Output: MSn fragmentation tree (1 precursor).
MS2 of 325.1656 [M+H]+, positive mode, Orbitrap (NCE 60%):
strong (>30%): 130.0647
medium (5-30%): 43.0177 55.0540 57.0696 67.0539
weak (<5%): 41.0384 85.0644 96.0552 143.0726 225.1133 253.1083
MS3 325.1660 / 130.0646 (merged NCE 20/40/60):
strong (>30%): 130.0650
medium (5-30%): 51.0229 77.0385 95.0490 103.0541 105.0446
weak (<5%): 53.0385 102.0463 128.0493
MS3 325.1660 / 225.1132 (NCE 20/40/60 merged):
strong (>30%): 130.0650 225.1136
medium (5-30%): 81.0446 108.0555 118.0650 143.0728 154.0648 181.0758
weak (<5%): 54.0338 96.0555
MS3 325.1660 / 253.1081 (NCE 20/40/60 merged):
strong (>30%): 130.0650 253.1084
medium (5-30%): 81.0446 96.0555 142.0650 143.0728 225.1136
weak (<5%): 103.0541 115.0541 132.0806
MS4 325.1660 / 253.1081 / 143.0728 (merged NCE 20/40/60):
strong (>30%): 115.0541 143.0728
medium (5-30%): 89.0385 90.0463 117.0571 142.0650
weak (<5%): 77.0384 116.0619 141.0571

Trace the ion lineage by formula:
C18H21N4O2+, minus C9H13N3O2 gives C9H8N+
C18H21N4O2+, minus C5H8O2 gives C13H13N4+
C18H21N4O2+, minus C4H8O gives C14H13N4O+
What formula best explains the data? C18H20N4O2
Give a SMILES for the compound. O=C(Cn1ccc2ccccc21)Nc1cnn(C2CCOCC2)c1
